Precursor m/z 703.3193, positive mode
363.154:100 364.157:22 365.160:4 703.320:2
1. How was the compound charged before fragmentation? [2M+Na]+
2. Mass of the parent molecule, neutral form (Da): 340.1648
3. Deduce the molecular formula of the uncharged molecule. C17H20N6O2
4. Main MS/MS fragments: 363.154 C17H20N6NaO2+
5. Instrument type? Bruker timsTOF Pro 2
6. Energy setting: 20 eV
7. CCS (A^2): 262.3
